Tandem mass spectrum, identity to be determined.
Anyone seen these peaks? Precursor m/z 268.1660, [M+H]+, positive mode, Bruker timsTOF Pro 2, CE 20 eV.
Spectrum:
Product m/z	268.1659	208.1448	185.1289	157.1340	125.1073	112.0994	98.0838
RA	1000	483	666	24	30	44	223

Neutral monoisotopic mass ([M+H]+): 268.1660 - 1.0073 = 267.1587 Da
Within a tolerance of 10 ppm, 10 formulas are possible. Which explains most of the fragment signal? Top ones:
C13H21N3O3 +1.6 ppm, 100%
C10H22FN3O4 -2.7 ppm, 53%
C8H22ClN7O +4.8 ppm, 53%
Fragment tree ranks C13H21N3O3 first (+1.6 ppm, RDBE 5).
Consistent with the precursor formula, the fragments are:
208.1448 C11H18N3O+, loss of C2H4O2
185.1289 C9H17N2O2+, loss of C4H5NO
125.1073 C7H13N2+, loss of C6H9NO3
112.0994 C6H12N2+, loss of C7H10NO3
98.0838 C5H10N2+, loss of C8H12NO3
Structural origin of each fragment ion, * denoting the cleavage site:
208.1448 *C(C)N1CCN(Cc2cc(C)on2)CC1
185.1289 *CN1CCN(C(C)C(=O)OC)CC1
125.1073 *CN1CCN(C(*)C)CC1
112.0994 *C(C)N1CCN(*)CC1
The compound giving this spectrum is methyl 2-{4-[(5-methyl-1,2-oxazol-3-yl)methyl]piperazin-1-yl}propanoate, C13H21N3O3, SMILES COC(=O)C(C)N1CCN(Cc2cc(C)on2)CC1.
Can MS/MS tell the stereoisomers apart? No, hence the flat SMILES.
